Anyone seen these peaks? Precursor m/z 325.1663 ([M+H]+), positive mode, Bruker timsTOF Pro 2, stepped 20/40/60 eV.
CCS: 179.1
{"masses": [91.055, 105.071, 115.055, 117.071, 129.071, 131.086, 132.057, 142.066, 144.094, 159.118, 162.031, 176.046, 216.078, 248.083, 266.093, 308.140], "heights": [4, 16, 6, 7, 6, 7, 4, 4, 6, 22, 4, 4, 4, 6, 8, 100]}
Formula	C18H20N4O2
Fragments	308.140 C18H18N3O2+, 266.093 C15H12N3O2+, 159.118 C12H15+, 117.071 C9H9+, 105.071 C8H9+
Neutral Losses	H3N (ammonia) to 308.140
Smiles	Cc1ccccc1C1CC(C)N(C(=O)c2nccnc2C(N)=O)C1
